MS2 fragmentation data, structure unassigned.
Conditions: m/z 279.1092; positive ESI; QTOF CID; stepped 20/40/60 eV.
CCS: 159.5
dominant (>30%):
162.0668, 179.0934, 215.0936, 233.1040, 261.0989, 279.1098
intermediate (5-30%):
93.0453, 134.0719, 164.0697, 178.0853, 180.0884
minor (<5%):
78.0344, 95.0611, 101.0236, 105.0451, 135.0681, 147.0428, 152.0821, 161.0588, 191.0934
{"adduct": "[M+H]+", "neutral_losses": "H2O (water) to 261.0989", "formula": "C12H14N4O4", "smiles": "Cn1c(=O)n(C)c2nc(NC(=O)CCC(=O)O)ccc21", "name": "3-({1,3-dimethyl-2-oxo-1H,2H,3H-imidazo[4,5-b]pyridin-5-yl}carbamoyl)propanoic acid"}
